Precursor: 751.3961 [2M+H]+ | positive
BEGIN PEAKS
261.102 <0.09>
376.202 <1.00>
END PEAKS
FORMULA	C23H25N3O2
FRAGMENTS	376.202 C23H26N3O2+; 261.102 C17H13N2O+
GROUPS	amide; alcohol; aniline nitrogen; benzene ring; pyridine; piperidine
SMILES	O=C(c1cccc(NCc2cnc3ccccc3c2)c1)N1CCCC(CO)C1
NAME	[1-(3-{[(quinolin-3-yl)methyl]amino}benzoyl)piperidin-3-yl]methanol
INSTRUMENT	Bruker timsTOF Pro 2
COLLISION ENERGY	40 eV
CCS	265.7
